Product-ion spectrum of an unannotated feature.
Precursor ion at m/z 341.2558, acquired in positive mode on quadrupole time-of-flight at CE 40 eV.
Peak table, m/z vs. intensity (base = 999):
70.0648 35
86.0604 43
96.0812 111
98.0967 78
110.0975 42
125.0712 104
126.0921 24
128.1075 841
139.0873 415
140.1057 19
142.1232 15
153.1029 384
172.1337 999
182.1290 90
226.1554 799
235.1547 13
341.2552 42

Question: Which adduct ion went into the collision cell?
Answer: [M+H]+
Question: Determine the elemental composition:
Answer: C17H32N4O3
Question: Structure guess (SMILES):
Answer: CC1CN(CC(O)CN2CCC(N3CCNC3=O)CC2)CC(C)O1
